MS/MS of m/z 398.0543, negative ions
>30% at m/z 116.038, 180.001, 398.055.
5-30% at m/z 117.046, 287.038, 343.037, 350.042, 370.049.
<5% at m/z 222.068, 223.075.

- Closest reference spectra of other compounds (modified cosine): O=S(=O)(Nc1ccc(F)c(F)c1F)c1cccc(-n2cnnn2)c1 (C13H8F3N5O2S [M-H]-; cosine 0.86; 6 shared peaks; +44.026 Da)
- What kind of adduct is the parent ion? [M-H]-
- Which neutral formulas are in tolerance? C15H12F3N5O3S (+0.7 ppm), C12H17Cl2F2N7S (+1.1 ppm), C11H16Cl2FN7O4 (-2.3 ppm), C15H15FN3O7P (-4.0 ppm), C11H14F5NO9 (+6.8 ppm); 206 CHNOPSFCl formulas within 10 ppm
- Elemental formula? C15H12F3N5O3S
- Which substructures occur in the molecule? aniline nitrogen; sulfonamide; benzene ring; trifluoromethyl
- Structure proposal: n1ncn(-c2cccc(S(=O)(=O)Nc3ccccc3OCC(F)(F)F)c2)n1
- Identified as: 3-(1H-1,2,3,4-tetrazol-1-yl)-N-[2-(2,2,2-trifluoroethoxy)phenyl]benzene-1-sulfonamide
- Which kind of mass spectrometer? Bruker timsTOF Pro 2
- Collision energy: 20 eV
- CCS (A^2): 179.4
